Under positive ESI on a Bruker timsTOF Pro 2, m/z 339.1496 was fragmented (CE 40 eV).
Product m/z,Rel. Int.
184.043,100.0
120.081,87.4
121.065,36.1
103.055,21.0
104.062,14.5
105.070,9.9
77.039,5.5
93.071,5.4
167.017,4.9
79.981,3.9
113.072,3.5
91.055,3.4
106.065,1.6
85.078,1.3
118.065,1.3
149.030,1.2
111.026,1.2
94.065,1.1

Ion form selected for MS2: [M+H]+
Neutral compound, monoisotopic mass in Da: 338.1413
Assign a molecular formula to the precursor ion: C15H23N4O3S+
What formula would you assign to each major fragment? 184.043 C8H10NO2S+, 167.017 C8H7O2S+, 113.072 C5H9N2O+, 105.070 C8H9+, 104.062 C8H8+, 103.055 C8H7+, 79.981 H2NO2S+, 77.039 C6H5+
Fragment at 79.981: H2NO2S+
What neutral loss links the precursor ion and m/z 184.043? C7H13N3O
Do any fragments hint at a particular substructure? 91.055 = benzyl/tropylium, 77.039 = phenyl
Determine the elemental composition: C15H22N4O3S
Sum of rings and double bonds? 7
Structural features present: tertiary amine; sulfonamide; benzene ring
SMILES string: CCCc1noc(CN(C)C(C)c2ccc(S(N)(=O)=O)cc2)n1
What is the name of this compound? 4-(1-{methyl[(3-propyl-1,2,4-oxadiazol-5-yl)methyl]amino}ethyl)benzene-1-sulfonamide
